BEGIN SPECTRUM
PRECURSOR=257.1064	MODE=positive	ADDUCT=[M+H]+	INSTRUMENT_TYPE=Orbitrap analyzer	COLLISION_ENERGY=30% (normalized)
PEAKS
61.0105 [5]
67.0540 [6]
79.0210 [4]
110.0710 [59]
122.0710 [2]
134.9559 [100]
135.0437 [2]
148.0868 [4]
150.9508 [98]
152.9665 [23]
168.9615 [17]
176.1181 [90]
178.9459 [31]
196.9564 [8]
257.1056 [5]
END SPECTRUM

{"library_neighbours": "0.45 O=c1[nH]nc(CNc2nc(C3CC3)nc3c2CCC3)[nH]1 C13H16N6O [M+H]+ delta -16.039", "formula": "C10H16N4O2S"}
